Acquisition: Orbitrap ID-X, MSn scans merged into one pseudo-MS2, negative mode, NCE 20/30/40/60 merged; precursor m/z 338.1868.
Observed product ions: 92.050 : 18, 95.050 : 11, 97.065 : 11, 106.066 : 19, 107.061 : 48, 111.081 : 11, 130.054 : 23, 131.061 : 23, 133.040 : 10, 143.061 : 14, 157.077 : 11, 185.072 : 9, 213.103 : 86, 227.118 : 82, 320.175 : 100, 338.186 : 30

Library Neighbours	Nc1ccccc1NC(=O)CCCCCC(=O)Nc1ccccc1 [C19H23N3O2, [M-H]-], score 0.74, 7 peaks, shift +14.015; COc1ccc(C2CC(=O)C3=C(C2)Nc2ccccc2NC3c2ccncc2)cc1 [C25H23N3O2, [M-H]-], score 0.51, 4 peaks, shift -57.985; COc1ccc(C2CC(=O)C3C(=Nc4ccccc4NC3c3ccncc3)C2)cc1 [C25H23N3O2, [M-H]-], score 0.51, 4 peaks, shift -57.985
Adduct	[M-H]-
Formula	C20H25N3O2
Fragments	320.175 C20H22N3O-; 227.118 C14H15N2O-; 107.061 C6H7N2-
